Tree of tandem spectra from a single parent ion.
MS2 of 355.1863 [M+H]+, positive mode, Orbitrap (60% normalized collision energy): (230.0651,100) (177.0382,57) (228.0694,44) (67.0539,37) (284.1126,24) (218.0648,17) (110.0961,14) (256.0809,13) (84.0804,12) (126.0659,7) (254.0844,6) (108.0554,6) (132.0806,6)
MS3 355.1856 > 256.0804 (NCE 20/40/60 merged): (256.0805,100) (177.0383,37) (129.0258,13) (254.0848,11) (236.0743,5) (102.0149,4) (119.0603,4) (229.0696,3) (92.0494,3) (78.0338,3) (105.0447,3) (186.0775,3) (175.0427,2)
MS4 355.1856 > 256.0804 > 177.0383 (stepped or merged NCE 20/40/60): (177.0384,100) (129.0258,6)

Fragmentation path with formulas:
C16H22F3N6+ -(C6H13N)-> C10H9F3N5+
- Chemical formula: C16H21F3N6
- Candidate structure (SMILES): Cc1cc(N2CCCC(N3CCCC3)C2)n2nc(C(F)(F)F)nc2n1
